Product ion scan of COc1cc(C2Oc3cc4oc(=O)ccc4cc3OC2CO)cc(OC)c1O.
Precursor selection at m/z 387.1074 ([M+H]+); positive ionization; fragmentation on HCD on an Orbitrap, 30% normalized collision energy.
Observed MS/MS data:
peak 131.0488 11 C9H7O+, peak 161.0592 4 C10H9O2+, peak 177.0548 6 C10H9O3+, peak 178.0624 5 C10H10O3+, peak 179.0339 20 C9H7O4+, peak 180.0777 3 C10H12O3+, peak 191.0702 100 C11H11O3+, peak 192.0779 28 C11H12O3+, peak 357.0977 3 C19H17O7+, peak 369.0977 26 C20H17O7+
